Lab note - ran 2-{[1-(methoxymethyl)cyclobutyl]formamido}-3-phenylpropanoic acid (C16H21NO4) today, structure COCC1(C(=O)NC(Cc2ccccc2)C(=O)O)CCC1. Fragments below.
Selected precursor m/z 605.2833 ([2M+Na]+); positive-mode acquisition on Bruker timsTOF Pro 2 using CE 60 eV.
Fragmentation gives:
MZ: [314.1357, 268.1305, 212.0842, 167.0700, 167.0675, 160.1128, 120.0797, 120.0635, 81.0697]
i: [100, 8, 6, 15, 10, 11, 10, 6, 9]
Ion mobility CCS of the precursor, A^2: 241.1
